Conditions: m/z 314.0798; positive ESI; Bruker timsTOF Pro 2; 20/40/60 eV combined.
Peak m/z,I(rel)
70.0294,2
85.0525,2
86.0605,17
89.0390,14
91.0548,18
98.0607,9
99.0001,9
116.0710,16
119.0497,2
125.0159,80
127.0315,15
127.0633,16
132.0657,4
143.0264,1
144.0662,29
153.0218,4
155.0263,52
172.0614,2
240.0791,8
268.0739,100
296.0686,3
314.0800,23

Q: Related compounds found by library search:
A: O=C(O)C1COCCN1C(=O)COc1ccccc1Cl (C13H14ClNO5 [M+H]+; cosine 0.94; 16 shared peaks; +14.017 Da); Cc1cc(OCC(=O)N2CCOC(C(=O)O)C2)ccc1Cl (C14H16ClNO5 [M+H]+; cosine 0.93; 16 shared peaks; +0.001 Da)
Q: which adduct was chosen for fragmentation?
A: [M+H]+
Q: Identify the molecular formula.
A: C14H16ClNO5
Q: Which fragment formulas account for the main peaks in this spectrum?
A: 268.0739 C13H15ClNO3+; 155.0263 C8H8ClO+; 144.0662 C6H10NO3+; 125.0159 C7H6Cl+; 91.0548 C7H7+
Q: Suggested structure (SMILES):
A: N1(C(=O)COc2ccc(Cl)c(C)c2)CCOCC1C(=O)O
